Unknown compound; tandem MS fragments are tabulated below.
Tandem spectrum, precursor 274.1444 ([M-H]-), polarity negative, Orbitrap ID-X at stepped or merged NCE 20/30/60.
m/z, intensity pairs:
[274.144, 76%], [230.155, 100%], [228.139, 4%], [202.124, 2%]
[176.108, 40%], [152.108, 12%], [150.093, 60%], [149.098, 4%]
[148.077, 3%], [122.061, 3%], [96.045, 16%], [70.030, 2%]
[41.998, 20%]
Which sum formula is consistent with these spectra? C16H21NO3
Putative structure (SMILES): O=C(O)C1CC=CC(NC(=O)C2CC3C=CC2CC3)C1
